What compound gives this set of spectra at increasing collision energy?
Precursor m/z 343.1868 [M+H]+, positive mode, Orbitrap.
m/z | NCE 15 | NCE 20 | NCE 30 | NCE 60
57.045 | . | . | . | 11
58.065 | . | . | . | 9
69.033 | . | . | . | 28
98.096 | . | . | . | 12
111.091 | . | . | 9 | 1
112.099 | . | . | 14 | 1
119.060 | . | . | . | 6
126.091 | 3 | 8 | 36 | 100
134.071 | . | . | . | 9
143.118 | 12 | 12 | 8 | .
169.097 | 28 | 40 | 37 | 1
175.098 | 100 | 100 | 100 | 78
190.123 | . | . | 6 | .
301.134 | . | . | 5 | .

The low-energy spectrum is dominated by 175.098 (C9H11N4+), the high-energy spectrum by 126.091 (C7H12NO+).
Fragments: 175.098 C9H11N4+, 169.097 C8H13N2O2+, 143.118 C7H15N2O+, 126.091 C7H12NO+, 112.099 C6H12N2+, 98.096 C6H12N+, 69.033 C4H5O+, 57.045 C2H5N2+
Formula: C17H22N6O2
Smiles: Cc1nc(-c2cccc(NC(=O)NC(C)CN3CCCC3=O)c2)n[nH]1
